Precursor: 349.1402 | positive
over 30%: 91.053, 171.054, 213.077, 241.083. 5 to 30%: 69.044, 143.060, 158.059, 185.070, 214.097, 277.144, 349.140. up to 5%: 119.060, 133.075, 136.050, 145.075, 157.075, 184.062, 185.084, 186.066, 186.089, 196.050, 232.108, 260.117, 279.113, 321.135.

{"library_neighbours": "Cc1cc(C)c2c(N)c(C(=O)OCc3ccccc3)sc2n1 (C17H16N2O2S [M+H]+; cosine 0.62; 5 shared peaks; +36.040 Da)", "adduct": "[M+H]+", "formula": "C18H16N6O2", "smiles": "CC1=C(C(=O)OCc2ccccc2)C(c2ccccn2)n2nnnc2N1", "instrument": "Orbitrap ID-X", "collision_energy": "NCE 15%"}
